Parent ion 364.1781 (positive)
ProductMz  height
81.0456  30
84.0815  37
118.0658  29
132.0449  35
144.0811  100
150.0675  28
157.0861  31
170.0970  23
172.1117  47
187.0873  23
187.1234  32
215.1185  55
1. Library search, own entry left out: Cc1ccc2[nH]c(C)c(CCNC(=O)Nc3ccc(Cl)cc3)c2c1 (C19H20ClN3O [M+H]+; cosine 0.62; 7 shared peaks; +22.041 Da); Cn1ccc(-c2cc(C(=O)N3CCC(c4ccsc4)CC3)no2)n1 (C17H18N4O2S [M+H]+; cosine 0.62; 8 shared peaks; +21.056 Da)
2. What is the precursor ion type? [M+H]+
3. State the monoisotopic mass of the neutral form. 363.1695
4. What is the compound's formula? C20H21N5O2
5. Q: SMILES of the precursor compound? O=C(c1cc(Cn2cccn2)on1)N1CC2CCCN2Cc2ccccc21
6. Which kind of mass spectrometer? Bruker timsTOF Pro 2
7. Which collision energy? 40 eV
